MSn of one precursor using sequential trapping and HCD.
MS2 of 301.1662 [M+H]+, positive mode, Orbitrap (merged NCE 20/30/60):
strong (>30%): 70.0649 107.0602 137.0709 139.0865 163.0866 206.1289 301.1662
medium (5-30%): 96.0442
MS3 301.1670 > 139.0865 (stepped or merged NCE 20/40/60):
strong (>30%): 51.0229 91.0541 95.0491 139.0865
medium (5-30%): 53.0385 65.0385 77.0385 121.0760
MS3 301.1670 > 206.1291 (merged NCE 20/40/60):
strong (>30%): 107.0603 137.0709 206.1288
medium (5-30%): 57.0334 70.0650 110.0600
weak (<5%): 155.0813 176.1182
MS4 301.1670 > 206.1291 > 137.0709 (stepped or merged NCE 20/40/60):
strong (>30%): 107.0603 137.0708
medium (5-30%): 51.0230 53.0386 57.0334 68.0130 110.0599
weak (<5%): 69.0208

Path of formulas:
C16H21N4O2+ -(C9H10N2O)-> C7H11N2O+
C16H21N4O2+ -(C5H5NO)-> C11H16N3O+ -(C4H7N)-> C7H9N2O+
formula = C16H20N4O2
smiles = c1cncc(OC2CCN(Cc3n[nH]c4c3COCC4)C2)c1
